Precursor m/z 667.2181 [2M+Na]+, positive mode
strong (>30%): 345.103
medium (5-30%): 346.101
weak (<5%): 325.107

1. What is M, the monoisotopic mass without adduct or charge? 322.1129
2. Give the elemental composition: C16H16F2N2O3
3. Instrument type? Bruker timsTOF Pro 2
4. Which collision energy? 20 eV
5. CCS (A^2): 241.2
